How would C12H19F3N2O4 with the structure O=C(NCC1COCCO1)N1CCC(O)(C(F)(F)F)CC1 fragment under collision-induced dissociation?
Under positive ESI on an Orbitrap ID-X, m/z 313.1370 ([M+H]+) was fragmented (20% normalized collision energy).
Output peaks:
<313.137, 999>
<196.058, 410>
<170.079, 247>
<118.086, 26>
